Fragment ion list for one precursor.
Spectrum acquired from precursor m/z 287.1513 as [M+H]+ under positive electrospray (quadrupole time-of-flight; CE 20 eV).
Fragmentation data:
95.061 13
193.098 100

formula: C15H18N4O2
smiles: COCCc1ccc2oc(NCc3c[nH]nc3C)nc2c1
name: 5-(2-methoxyethyl)-N-[(3-methyl-1H-pyrazol-4-yl)methyl]-1,3-benzoxazol-2-amine
